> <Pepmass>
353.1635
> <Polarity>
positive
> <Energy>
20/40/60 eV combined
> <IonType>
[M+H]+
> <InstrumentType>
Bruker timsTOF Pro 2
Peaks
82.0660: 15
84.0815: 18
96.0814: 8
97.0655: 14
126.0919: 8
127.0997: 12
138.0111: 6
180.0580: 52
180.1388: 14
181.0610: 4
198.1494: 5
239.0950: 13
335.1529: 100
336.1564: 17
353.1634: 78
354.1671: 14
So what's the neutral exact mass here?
352.1554
Annotated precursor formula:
C18H26ClN2O3+
Assign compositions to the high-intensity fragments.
335.1529 C18H24ClN2O2+, 239.0950 C12H16ClN2O+, 180.1388 C11H18NO+, 180.0580 C10H11ClN+, 127.0997 C7H13NO+, 97.0655 C6H9O+, 84.0815 C5H10N+, 82.0660 C5H8N+
Composition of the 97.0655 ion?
C6H9O+
What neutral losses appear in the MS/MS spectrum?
H2O (water) to 335.1529
Diagnostic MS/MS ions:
84.0815 = tetrahydropyridinium (piperidine type)
Elemental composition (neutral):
C18H25ClN2O3
Degrees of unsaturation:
7
Functional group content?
lactam; alcohol; tertiary amine; benzene ring; aryl chloride
Identify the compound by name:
1-(2-chlorophenyl)-3-{[(4-hydroxyoxan-4-yl)methyl](methyl)amino}piperidin-2-one
Assigned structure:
C1CC(O)(CN(C)C2CCCN(c3ccccc3Cl)C2=O)CCO1
